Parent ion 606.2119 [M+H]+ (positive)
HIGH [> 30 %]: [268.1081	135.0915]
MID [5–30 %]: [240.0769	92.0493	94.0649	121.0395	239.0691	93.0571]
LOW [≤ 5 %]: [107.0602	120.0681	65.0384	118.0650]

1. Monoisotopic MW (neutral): 605.2050
2. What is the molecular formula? C32H27F4N5O3
3. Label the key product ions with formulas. 268.1081 C15H14N3O2+; 240.0769 C13H10N3O2+; 135.0915 C8H11N2+; 118.0650 C8H8N+; 107.0602 C6H7N2+; 94.0649 C6H8N+; 92.0493 C6H6N+; 65.0384 C5H5+
4. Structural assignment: CCOc1ccc(-n2c(C(C)N(Cc3cccnc3)C(=O)Cc3ccc(F)c(C(F)(F)F)c3)nc3ncccc3c2=O)cc1
5. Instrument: Orbitrap ID-X
6. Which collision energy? 60% (normalized)
